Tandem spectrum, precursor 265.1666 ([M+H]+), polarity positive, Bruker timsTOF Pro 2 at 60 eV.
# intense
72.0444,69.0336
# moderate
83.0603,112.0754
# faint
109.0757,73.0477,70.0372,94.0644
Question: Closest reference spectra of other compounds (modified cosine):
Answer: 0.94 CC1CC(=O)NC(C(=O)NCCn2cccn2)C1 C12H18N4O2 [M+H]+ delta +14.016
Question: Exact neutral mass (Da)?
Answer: 264.1586
Question: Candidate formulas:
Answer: C13H20N4O2 (+2.6 ppm), C12H25ClN2O2 (-4.3 ppm), C12H24O6 (+7.7 ppm); 7 CHNOPSFCl formulas within 10 ppm
Question: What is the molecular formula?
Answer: C13H20N4O2
Question: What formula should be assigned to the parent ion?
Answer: C13H21N4O2+
Question: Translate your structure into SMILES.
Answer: c1c(C)cnn1CCNC(=O)C1CC(C)CC(=O)N1
